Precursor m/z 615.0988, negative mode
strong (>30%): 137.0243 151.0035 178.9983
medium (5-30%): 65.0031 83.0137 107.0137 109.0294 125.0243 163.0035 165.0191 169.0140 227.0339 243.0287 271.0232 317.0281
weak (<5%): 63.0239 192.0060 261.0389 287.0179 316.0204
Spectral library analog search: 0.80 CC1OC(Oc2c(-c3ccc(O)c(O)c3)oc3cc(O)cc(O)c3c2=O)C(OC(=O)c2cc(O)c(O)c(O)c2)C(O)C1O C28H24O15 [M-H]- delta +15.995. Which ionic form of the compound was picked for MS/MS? [M-H]-. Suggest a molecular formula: C28H24O16. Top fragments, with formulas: 178.9983 C8H3O5-; 151.0035 C7H3O4-; 137.0243 C7H5O3-. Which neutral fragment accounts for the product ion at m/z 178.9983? C20H20O11. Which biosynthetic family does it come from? Shikimates and Phenylpropanoids; Flavonoids. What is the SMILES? Oc1cc(C(=O)OC2C(Oc3c(-c4cc(O)c(O)c(O)c4)oc4cc(O)cc(O)c4c3=O)OC(C)C(O)C2O)cc(O)c1O. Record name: Gallomyricitrin. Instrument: Orbitrap ID-X. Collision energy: NCE 60.
